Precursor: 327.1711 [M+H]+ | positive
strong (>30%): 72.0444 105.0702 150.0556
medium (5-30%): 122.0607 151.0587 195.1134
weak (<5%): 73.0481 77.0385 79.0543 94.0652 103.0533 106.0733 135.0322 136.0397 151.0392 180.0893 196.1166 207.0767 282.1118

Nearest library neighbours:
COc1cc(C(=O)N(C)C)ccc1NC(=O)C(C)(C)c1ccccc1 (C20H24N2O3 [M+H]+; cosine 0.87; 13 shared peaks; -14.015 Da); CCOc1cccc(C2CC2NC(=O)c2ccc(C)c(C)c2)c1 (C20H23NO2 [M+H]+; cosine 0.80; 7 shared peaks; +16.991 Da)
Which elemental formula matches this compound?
C19H22N2O3
Give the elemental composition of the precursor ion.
C19H23N2O3+
functional_groups:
amide; methoxy; benzene ring
SMILES:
COc1cc(C(=O)N(C)C)ccc1NC(=O)Cc1ccccc1C
Instrument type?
Bruker timsTOF Pro 2
Which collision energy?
40 eV
Collision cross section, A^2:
183.9
